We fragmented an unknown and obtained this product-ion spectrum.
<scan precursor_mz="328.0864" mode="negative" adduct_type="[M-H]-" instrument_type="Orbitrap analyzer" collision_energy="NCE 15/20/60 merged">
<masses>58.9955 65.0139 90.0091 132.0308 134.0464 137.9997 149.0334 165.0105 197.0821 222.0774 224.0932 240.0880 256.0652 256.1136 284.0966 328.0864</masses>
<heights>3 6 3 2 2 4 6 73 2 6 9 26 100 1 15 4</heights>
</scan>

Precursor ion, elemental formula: C15H14N5O2S-
What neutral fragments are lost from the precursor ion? CO2 (carbon dioxide) to 284.0966
Give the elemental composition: C15H15N5O2S
What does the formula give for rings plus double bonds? 11
Inferred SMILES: CC(Sc1nc2c(N)ncnc2n1Cc1ccccc1)C(=O)O
